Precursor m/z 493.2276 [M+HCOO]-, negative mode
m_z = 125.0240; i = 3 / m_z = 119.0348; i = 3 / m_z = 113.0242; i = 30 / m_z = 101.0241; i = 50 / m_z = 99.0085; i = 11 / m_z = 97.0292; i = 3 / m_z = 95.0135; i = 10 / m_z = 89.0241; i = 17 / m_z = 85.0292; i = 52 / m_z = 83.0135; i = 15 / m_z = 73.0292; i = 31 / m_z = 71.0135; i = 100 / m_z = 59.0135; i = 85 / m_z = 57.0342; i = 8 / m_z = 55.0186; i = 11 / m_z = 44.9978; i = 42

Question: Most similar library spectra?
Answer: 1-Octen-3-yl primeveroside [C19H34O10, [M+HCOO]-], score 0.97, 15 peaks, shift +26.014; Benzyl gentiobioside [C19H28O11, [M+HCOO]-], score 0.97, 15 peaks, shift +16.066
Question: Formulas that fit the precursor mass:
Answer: C21H36O10 (-3.2 ppm), C19H34F5N2O2P (+3.5 ppm), C17H31F2N8O2P (+4.1 ppm); 73 CHNOPSFCl formulas within 5 ppm
Question: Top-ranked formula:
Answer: C21H36O10
Question: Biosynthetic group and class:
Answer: Terpenoids / Monoterpenoids
Question: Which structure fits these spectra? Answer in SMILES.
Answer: C=CC(C)(CCC=C(C)C)OC1OC(COC2OCC(O)C(O)C2O)C(O)C(O)C1O
Question: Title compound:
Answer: (R)-Linalyl beta-vicianoside
Question: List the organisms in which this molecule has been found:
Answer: Vincetoxicum mongolicum
Question: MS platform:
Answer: Orbitrap ID-X
Question: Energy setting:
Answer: NCE 60%
